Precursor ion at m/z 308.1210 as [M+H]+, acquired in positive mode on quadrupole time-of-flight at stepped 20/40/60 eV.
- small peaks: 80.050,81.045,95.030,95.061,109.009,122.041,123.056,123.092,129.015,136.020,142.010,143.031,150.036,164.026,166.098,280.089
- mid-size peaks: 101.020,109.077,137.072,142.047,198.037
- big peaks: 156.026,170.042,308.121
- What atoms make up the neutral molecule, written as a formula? C15H15F2N3O2
- Top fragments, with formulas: 170.042 C8H6F2NO+; 156.026 C7H4F2NO+; 101.020 C5H3F2+
- Which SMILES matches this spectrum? CCc1cc(C(=O)N2CCOc3c(F)ccc(F)c32)n(C)n1
